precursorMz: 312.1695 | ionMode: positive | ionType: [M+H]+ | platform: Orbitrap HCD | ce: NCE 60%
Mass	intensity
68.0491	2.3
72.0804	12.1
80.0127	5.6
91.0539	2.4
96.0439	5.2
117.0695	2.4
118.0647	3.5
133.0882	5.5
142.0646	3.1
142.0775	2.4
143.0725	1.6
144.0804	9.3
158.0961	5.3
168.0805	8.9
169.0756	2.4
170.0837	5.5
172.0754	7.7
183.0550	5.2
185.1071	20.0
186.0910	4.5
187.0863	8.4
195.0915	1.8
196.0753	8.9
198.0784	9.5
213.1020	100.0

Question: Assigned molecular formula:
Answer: C18H21N3O2
Question: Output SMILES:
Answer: Cc1ccc(-c2ccc(=O)n(C(C)C(=O)N3CCCC3)n2)cc1
